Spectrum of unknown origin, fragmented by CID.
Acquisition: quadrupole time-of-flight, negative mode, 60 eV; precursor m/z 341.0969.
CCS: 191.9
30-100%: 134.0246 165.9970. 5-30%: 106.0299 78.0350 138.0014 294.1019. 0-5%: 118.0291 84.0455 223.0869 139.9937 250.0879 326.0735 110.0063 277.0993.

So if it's [M-H]-, the molecule itself is 341.0969 + 1.0073 = 342.1042 Da.
Exam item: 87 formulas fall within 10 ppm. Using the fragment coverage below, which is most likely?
C9H20FN6O3PS +0.7 ppm, 100%
C18H18N2O3S +1.1 ppm, 100%
C12H19N6O2PS +4.1 ppm, 100%
Tied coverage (C18H18N2O3S / C12H19N6O2PS). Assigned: C18H18N2O3S | +1.1 ppm | RDBE 11
What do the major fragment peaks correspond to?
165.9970 C7H4NO2S-, loss of C11H13NO
138.0014 C6H4NOS-, loss of C12H13NO2
118.0291 C7H4NO-, loss of C11H13NO2S
Annotated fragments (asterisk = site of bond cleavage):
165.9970 *C(=O)Nc1ccc(S(*)=O)cc1
138.0014 *Nc1ccc(S(*)=O)cc1
Verdict: CS(=O)c1ccc(NC(=O)c2cccc(N3CCCC3=O)c2)cc1 (formula C18H18N2O3S).
